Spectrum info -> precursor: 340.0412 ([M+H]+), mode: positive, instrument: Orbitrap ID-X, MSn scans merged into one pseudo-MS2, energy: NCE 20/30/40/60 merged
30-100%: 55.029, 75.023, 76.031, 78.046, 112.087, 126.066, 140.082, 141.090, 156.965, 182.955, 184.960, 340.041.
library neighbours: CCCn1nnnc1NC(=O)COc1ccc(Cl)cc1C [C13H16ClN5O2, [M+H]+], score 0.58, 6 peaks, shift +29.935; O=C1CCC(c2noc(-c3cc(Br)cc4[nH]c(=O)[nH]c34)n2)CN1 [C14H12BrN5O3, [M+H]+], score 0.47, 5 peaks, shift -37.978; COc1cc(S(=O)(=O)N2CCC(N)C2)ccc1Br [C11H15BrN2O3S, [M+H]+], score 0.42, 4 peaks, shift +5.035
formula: C12H14BrN5O2
precursor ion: C12H15BrN5O2+
fragments: 184.960 C7H6BrO+; 156.965 C6H6Br+; 78.046 C6H6+; 76.031 C6H4+; 75.023 C6H3+
rdbe: 8
smiles: CCCn1nnnc1NC(=O)COc1ccc(Br)cc1
